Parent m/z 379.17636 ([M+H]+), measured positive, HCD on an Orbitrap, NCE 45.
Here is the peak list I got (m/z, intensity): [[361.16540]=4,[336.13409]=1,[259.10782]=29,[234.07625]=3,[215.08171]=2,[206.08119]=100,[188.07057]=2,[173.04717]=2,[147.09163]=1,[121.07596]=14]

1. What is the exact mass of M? 378.1692
2. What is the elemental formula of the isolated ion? C21H23N4O3+
3. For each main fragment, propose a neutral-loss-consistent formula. 361.16540 C21H21N4O2+, 259.10782 C14H15N2O3+, 121.07596 C7H9N2+
4. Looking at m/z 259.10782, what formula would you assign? C14H15N2O3+
5. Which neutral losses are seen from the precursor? H2O (water) to 361.16540
6. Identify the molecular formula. C21H22N4O3
7. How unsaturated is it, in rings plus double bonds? 13
8. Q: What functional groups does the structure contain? amide, methoxy, aniline nitrogen, benzene ring, pyridine, piperazine
9. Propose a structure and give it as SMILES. COc1ccc2nc(C(=O)N3CCN(c4ccccn4)CC3)cc(OC)c2c1
